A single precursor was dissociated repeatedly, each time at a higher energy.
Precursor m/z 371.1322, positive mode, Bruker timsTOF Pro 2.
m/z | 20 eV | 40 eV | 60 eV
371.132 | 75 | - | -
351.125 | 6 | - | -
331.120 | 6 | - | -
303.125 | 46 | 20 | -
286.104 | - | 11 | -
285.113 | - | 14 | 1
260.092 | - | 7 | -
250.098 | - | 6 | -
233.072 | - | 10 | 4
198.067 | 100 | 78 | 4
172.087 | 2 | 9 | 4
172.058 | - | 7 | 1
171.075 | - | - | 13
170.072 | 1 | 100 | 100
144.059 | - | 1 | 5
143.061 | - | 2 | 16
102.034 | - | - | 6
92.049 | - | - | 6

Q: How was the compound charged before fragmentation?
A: [M+H]+
Q: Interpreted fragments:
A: 303.125 C18H15N4O+, 285.113 C18H13N4+
Q: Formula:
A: C19H16F2N4O2
Q: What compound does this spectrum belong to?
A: N-[3-(difluoromethoxy)-4-methylphenyl]-3-[(pyrimidin-2-yl)amino]benzamide
Q: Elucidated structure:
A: Cc1ccc(NC(=O)c2cccc(Nc3ncccn3)c2)cc1OC(F)F
